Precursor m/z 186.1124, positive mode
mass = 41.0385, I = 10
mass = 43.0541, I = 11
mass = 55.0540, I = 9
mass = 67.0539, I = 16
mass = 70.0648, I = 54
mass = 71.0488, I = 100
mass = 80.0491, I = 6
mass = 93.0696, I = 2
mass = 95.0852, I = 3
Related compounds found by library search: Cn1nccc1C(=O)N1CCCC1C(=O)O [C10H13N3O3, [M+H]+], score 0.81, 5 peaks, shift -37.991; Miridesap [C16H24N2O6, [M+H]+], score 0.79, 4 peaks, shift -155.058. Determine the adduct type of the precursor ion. [M+H]+. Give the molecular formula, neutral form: C9H15NO3. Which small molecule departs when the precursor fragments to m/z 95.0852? C2H5NO3. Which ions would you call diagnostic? 70.0648 = pyrrolinium (proline/pyrrolidine immonium). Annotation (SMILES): O=C(O)C1NCCC1C1CCCO1. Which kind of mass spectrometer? Orbitrap ID-X. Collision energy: NCE 60%.
